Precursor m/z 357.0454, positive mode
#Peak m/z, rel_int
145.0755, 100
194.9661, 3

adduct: [M+H]+
formula: C18H13ClN2O2S
precursor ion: C18H14ClN2O2S+
fragments: 194.9661 C9H4ClOS+; 145.0755 C9H9N2+
rdbe: 13
smiles: Cn1c(COC(=O)c2sc3ccccc3c2Cl)nc2ccccc21
name: (1-methyl-1H-benzimidazol-2-yl)methyl 3-chloro-1-benzothiophene-2-carboxylate
instrument: Orbitrap ID-X
collision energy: 30% (normalized)
